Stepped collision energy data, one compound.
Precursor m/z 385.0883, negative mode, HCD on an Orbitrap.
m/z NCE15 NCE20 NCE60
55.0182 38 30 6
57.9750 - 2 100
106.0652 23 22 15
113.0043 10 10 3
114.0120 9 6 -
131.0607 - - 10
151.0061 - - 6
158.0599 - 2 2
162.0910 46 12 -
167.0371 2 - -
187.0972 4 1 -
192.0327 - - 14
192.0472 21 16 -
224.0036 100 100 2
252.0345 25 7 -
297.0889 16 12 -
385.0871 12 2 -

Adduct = [M-H]-
Fragments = 192.0327 C9H7ClN3-, 106.0652 C7H8N-, 55.0182 C3H3O-
Formula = C19H19ClN4OS
Smiles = Cc1ccc(NC(=O)C(C)Sc2nnc(C)n2-c2cccc(Cl)c2)cc1
